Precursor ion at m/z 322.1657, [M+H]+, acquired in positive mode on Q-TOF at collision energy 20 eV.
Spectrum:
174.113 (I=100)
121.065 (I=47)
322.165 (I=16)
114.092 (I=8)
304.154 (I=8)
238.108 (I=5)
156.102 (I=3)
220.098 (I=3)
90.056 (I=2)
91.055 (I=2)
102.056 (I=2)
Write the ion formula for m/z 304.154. C17H22NO4+
What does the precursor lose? H2O (water) to 304.154
Suggest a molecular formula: C17H23NO5
Top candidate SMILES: COc1ccccc1CC(=O)N(CCC(=O)O)C1CCOCC1
